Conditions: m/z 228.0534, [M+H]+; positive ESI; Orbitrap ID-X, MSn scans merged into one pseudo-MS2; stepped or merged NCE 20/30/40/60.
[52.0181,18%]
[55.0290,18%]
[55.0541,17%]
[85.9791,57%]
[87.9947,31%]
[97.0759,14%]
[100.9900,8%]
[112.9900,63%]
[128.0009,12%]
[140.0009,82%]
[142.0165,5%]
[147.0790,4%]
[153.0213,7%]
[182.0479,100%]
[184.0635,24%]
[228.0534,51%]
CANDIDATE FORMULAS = C9H10ClN3O2 (-0.1 ppm), C8H10N3O3P (+0.6 ppm), C6H13NO6S (-1.0 ppm), C7H6FN5O3 (+2.9 ppm), C5H8F3N5S (+3.8 ppm); 7 CHNOPSFCl formulas within 5 ppm
FORMULA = C9H10ClN3O2
FRAGMENTS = 184.0635 C8H11ClN3+; 182.0479 C8H9ClN3+; 153.0213 C7H6ClN2+; 142.0165 C5H5ClN3+; 140.0009 C5H3ClN3+; 128.0009 C4H3ClN3+; 112.9900 C4H2ClN2+; 55.0541 C4H7+
SMILES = O=C(O)c1nc(N2CCCC2)ncc1Cl
